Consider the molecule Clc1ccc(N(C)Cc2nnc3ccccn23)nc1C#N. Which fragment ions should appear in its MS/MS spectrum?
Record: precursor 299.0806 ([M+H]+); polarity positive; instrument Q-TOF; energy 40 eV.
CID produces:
120.0562 10
132.0562 8
136.9906 9
153.0219 9
154.0175 10
178.0167 5
180.0328 100
205.0285 6
